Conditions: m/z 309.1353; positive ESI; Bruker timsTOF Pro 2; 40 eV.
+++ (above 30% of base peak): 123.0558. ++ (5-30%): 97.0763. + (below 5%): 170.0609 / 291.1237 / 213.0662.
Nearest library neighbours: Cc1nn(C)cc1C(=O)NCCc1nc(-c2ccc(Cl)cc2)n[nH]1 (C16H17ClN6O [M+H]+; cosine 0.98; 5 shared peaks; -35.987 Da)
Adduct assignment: [M+H]+
Top-ranked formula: C17H16N4O2
Determine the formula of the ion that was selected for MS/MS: C17H17N4O2+
Please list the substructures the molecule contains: amide; benzene ring; pyridine; pyrazole
Inferred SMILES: Cc1nn(C)cc1C(=O)Nc1cccc(Oc2ccccn2)c1
